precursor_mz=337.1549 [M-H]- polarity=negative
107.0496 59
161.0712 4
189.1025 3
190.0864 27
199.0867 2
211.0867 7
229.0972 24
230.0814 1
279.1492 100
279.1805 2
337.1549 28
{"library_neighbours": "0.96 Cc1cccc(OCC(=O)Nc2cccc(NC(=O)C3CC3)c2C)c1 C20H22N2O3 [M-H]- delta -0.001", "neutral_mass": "338.1630", "formula": "C20H22N2O3", "smiles": "Cc1ccc(NC(=O)COc2ccccc2C)cc1NC(=O)C1CC1", "name": "N-(2-methyl-5-{[(2-methylphenoxy)acetyl]amino}phenyl)cyclopropanecarboxamide", "instrument": "Orbitrap ID-X", "collision_energy": "NCE 30"}
